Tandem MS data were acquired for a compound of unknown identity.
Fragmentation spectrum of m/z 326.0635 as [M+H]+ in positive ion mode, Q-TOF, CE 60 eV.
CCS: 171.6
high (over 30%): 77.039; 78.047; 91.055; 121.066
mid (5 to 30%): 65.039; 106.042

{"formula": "C13H15N3O3S2", "smiles": "C=CCNc1nnc(S(=O)(=O)Cc2cccc(OC)c2)s1", "name": "5-[(3-methoxyphenyl)methanesulfonyl]-N-(prop-2-en-1-yl)-1,3,4-thiadiazol-2-amine"}
